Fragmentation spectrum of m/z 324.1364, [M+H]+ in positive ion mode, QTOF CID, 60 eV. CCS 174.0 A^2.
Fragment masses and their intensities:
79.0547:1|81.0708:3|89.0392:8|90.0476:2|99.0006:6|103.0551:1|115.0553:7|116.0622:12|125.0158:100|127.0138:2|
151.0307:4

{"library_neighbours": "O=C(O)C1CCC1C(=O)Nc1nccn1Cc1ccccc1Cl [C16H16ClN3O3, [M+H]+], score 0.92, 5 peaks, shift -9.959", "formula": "C17H22ClNO3", "fragments": "151.0307 C9H8Cl+; 125.0158 C7H6Cl+; 116.0622 C9H8+; 115.0553 C9H7+; 89.0392 C7H5+", "name": "N-[3-(3-chlorophenyl)cyclohexyl]-3-hydroxyoxolane-3-carboxamide", "smiles": "O=C(NC1CCCC(c2cccc(Cl)c2)C1)C1(O)CCOC1"}
